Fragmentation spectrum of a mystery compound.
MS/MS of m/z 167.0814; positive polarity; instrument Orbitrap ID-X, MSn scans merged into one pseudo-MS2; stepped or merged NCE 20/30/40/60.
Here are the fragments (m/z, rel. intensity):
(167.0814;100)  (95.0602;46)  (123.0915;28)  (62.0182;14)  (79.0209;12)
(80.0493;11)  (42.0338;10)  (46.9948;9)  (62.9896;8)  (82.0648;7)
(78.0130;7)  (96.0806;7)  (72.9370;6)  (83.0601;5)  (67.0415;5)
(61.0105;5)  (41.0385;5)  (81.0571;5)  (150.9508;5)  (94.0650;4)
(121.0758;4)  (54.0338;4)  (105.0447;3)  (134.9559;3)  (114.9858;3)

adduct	[M+H]+
formula	C8H10N2O2
name	4-cyclopropyl-1-methyl-1H-pyrazole-5-carboxylic acid
smiles	Cn1ncc(C2CC2)c1C(=O)O
